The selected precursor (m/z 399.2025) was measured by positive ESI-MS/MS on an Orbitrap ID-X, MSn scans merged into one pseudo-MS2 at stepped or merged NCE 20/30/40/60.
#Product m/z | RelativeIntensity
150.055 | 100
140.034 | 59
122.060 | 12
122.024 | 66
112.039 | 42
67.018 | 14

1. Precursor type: [M+H]+
2. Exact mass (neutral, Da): 398.1954
3. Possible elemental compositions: C21H26N4O4 (-0.5 ppm), C21H34O3S2 (+0.7 ppm), C13H28ClFN8O3 (-1.2 ppm), C14H32ClN6O3P (-2.5 ppm); 43 CHNOPSFCl formulas within 5 ppm
4. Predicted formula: C21H26N4O4
5. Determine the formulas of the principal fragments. 150.055 C8H8NO2+, 122.060 C7H8NO+, 122.024 C6H4NO2+, 67.018 C4H3O+
6. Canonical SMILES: CCOc1ncccc1C(=O)N1CCN(C(=O)c2cccnc2OCC)C(C)C1
